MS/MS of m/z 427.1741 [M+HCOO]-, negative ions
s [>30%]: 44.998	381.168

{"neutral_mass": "382.1753", "formula": "C19H22N6O3", "smiles": "Cn1c(N2CCC(NC(=O)Cc3cn4ccccc4n3)C2)cc(=O)n(C)c1=O", "instrument": "Orbitrap ID-X", "collision_energy": "NCE 15%"}
